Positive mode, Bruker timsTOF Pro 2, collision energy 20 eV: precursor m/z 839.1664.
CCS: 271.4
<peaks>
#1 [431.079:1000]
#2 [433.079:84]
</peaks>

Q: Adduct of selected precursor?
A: [2M+Na]+
Q: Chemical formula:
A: C20H16N4O4S
Q: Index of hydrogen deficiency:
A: 15
